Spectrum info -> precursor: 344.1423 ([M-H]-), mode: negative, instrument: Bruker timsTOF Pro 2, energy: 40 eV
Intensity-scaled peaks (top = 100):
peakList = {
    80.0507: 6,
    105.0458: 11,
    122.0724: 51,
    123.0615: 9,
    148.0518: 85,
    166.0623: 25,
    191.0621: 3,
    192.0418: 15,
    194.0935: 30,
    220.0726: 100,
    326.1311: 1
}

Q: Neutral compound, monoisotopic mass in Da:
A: 345.1489
Q: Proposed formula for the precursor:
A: C18H19FN3O3-
Q: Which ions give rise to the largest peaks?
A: 220.0726 C10H10N3O3-, 148.0518 C7H6N3O-, 122.0724 C6H8N3-
Q: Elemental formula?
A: C18H20FN3O3
Q: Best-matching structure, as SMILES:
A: CCOC(=O)c1[nH]nc(NC(=O)C(C)c2cccc(F)c2)c1C1CC1
Q: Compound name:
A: ethyl 4-cyclopropyl-3-[2-(3-fluorophenyl)propanamido]-1H-pyrazole-5-carboxylate
